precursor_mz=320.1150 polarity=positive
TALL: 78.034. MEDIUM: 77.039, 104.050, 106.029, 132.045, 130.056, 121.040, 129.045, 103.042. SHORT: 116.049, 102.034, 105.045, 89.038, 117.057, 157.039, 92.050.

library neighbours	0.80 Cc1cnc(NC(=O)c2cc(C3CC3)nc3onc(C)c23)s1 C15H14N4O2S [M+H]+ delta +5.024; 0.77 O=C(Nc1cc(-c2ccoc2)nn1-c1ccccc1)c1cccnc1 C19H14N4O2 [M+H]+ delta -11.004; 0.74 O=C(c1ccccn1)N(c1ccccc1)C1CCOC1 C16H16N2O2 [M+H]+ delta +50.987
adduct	[M+H]+
formula	C17H13N5O2
smiles	Cc1noc2nc(C3CC3)cc(-c3nc(-c4ccccn4)no3)c12
instrument	Bruker timsTOF Pro 2
collision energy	60 eV
ccs	182.0
